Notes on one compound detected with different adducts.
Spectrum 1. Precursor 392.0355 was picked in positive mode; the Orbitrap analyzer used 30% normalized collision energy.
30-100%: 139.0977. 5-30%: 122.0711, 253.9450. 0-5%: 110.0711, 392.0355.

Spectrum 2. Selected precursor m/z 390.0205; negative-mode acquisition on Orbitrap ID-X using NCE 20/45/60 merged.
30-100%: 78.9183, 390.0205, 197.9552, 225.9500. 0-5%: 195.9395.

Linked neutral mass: 391.0282 from 392.0355 as [M+H]+, 391.0278 from 390.0205 as [M-H]-
Elemental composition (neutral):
C15H14BrN5O3
Assign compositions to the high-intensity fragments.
from the [M-H]- precursor, 225.9500 C8H5BrNO2-, 197.9552 C7H5BrNO-, 195.9395 C7H3BrNO-, 78.9183 Br-
Structure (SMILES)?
O=C1COc2cc(Br)cc(C(=O)NCc3nncn3C3CC3)c2N1
